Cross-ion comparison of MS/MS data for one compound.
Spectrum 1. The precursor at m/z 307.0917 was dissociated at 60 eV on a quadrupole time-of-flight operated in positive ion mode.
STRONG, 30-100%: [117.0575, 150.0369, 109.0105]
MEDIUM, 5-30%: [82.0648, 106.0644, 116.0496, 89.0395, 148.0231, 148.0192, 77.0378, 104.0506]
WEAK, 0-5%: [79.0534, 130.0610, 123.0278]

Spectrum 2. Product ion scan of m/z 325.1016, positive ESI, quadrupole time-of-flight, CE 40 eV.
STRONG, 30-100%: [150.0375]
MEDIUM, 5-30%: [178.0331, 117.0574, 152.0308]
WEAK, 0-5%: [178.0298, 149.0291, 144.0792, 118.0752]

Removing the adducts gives 324.0950 from 307.0917 as [M+H-H2O]+, 324.0943 from 325.1016 as [M+H]+.
1. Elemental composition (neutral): C15H17FN2O3S
2. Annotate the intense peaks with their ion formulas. from the [M+H]+ precursor, 150.0375 C8H8NS+; 117.0574 C8H7N+
3. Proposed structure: O=C1CSc2ccccc2N1CC(=O)N1CC(F)CC1CO
4. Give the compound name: 4-{2-[(2S,4S)-4-fluoro-2-(hydroxymethyl)pyrrolidin-1-yl]-2-oxoethyl}-3,4-dihydro-2H-1,4-benzothiazin-3-one
